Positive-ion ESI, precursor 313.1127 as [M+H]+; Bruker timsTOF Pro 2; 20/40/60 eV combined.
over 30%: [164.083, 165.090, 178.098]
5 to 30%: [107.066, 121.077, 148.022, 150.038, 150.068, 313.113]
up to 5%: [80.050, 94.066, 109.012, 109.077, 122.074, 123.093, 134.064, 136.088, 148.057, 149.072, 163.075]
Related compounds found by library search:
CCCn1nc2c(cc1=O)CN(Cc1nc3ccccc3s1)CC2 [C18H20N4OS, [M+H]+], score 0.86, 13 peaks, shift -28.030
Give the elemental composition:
C16H16N4OS
Give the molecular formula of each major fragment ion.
178.098 C9H12N3O+; 165.090 C8H11N3O+; 164.083 C8H10N3O+
Candidate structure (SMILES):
Cn1nc2c(cc1=O)CN(Cc1nc3ccccc3s1)CC2
